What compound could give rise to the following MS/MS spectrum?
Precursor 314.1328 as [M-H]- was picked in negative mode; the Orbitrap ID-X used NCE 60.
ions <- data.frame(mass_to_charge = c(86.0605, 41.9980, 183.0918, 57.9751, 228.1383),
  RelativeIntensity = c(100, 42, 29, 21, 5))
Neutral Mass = 315.1405
Diagnostic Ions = 41.9980 = cyanate
Formula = C17H21N3OS
Groups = amide; aniline nitrogen; nitrile; benzene ring
Smiles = CCCC(=O)NC(=S)Nc1ccc(C2(C#N)CCCC2)cc1
